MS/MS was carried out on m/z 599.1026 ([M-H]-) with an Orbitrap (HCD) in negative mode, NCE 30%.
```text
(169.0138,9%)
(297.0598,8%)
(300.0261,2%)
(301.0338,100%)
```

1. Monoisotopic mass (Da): 600.1115
2. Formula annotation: C28H24O15
3. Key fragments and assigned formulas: 301.0338 C15H9O7-; 297.0598 C13H13O8-; 169.0138 C7H5O5-
4. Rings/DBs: 17
5. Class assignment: Flavonoid glycosides
6. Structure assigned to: 3''-Galloylquercitrin
7. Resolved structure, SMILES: CC1OC(Oc2c(-c3ccc(O)c(O)c3)oc3cc(O)cc(O)c3c2=O)C(O)C(OC(=O)c2cc(O)c(O)c(O)c2)C1O
